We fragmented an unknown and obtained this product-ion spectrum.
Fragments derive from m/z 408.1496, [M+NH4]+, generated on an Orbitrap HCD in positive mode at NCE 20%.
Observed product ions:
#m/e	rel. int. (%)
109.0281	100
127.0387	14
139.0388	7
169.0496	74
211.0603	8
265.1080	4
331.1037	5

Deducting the [M+NH4]+ adduct from the precursor gives 408.1496 - 18.0338 = 390.1158 Da.
Searched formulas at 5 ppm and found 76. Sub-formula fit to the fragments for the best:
C16H22O11 -1.1 ppm, 98%
C11H19N8O6P -1.9 ppm, 100%
C13H14N10O5 +2.3 ppm, 100%
C12H19ClN8O5 -2.4 ppm, 100%
Coverage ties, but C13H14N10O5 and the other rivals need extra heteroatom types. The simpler C16H22O11 is right (-1.1 ppm; RDBE 6).
With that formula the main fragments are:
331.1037 C14H19O9+, loss of C2H7NO2
211.0603 C10H11O5+, loss of C6H15NO6
169.0496 C8H9O4+, loss of C8H17NO7
139.0388 C7H7O3+, loss of C9H19NO8
127.0387 C6H7O3+, loss of C10H19NO8
109.0281 C6H5O2+, loss of C10H21NO9
NP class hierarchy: Carbohydrates > Saccharides
Confirmed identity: beta-D-Glucose pentaacetate, C16H22O11, CC(=O)OCC1OC(OC(C)=O)C(OC(C)=O)C(OC(C)=O)C1OC(C)=O
